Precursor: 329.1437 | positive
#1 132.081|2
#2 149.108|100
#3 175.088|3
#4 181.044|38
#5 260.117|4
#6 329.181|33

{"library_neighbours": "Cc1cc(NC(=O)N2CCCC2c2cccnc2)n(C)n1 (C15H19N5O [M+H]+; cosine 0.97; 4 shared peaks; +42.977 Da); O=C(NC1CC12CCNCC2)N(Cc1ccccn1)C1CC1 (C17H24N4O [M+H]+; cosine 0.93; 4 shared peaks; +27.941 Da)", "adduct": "[M+H]+", "formula": "C17H20N4OS", "fragments": "181.044 C8H9N2OS+; 149.108 C9H13N2+", "smiles": "CCSc1ccc(NC(=O)N(Cc2ccccn2)C2CC2)cn1", "instrument": "Bruker timsTOF Pro 2", "collision_energy": "20 eV", "ccs": "185.4"}
